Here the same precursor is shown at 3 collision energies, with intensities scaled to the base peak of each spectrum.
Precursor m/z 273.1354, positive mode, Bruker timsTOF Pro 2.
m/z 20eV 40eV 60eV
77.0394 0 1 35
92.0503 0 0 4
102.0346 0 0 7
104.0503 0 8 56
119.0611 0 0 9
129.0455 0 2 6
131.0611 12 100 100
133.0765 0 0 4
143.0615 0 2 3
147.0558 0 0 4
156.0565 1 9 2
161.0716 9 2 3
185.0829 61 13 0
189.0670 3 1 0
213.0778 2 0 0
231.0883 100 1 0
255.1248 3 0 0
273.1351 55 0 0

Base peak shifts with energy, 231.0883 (C11H11N4O2+) first, then 131.0611 (C8H7N2+) at the top of the ramp.
Q: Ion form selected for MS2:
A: [M+H]+
Q: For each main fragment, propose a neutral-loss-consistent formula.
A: 231.0883 C11H11N4O2+, 185.0829 C10H9N4+, 131.0611 C8H7N2+, 77.0394 C6H5+
Q: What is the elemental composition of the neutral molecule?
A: C14H16N4O2
Q: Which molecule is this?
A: (1-{[3-(propan-2-yl)-1,2,4-oxadiazol-5-yl]methyl}-1H-1,3-benzodiazol-2-yl)methanol
Q: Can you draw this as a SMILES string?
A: CC(C)c1noc(Cn2c(CO)nc3ccccc32)n1
